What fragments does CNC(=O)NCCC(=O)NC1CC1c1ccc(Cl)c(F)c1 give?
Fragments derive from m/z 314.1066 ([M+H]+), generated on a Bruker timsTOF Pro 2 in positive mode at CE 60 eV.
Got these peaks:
30-100% | 133.0449; 134.0528
5-30% | 143.0062; 169.0212
0-5% | 107.0300; 151.0791; 171.0245; 186.0485
